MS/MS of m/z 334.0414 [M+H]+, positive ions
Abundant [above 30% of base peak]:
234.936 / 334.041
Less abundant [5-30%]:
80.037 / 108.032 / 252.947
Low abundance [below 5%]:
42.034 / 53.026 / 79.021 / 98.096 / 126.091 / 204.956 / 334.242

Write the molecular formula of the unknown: C11H16IN3O. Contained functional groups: amide, pyrazole. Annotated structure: Ic1cn(C)nc1C(=O)N1CCCCCC1. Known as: 1-[(4-iodo-1-methyl-1H-pyrazol-3-yl)carbonyl]azepane. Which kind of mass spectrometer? Orbitrap ID-X. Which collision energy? stepped or merged NCE 20/45/60.
